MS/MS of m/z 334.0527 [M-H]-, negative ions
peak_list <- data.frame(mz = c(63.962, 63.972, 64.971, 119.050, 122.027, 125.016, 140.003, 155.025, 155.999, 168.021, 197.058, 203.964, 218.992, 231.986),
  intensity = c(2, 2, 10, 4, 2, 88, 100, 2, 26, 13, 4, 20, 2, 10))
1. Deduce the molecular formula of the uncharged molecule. C13H18ClNO5S
2. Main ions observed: 231.986 C8H7ClNO3S-; 203.964 C7H5ClO3S-; 140.003 C2H6NO4S-; 125.016 C7H6Cl-; 64.971 HO2S-
3. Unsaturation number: 5
4. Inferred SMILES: CCCN(CC(=O)O)S(=O)(=O)c1cc(Cl)c(OC)cc1C
5. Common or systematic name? 2-(N-propyl-5-chloro-4-methoxy-2-methylbenzenesulfonamido)acetic acid
6. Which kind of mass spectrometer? Bruker timsTOF Pro 2
7. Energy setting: 60 eV
8. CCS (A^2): 175.1
